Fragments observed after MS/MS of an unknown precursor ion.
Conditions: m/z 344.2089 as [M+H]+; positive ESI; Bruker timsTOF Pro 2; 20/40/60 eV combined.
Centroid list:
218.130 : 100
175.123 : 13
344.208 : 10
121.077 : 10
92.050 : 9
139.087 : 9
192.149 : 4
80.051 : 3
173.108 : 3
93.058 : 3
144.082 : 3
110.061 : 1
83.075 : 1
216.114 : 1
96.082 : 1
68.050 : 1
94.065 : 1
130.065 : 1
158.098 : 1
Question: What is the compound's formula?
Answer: C18H25N5O2
Question: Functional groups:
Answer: tertiary amine, urea, pyridine, piperidine
Question: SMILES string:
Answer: Cc1noc(C)c1CNC(=O)NC1CCN(Cc2ccccn2)CC1
